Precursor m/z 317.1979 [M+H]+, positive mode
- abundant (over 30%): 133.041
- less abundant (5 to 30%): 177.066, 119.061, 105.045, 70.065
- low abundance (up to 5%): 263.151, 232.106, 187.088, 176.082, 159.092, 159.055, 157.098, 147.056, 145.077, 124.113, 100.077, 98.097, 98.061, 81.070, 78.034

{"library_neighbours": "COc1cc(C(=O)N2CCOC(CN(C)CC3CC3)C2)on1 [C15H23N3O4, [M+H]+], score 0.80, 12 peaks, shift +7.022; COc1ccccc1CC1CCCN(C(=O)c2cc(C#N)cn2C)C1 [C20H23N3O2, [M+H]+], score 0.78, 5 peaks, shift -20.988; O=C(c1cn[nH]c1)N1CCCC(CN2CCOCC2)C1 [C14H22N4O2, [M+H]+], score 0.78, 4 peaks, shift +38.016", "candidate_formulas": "C9H26ClFN8O (+1.3 ppm), C8H26FN8O2P (+1.9 ppm), C17H24N4O2 (+2.2 ppm), C14H28N4O2S (-8.5 ppm); 18 CHNOPSFCl formulas within 10 ppm", "formula": "C17H24N4O2", "groups": "amide, tertiary amine, nitrile, morpholine", "smiles": "CN(CC1CC1)CC1CN(C(=O)c2cc(C#N)cn2C)CCO1", "name": "5-(2-{[(cyclopropylmethyl)(methyl)amino]methyl}morpholine-4-carbonyl)-1-methyl-1H-pyrrole-3-carbonitrile", "instrument": "Bruker timsTOF Pro 2", "collision_energy": "40 eV", "ccs": "178.7"}
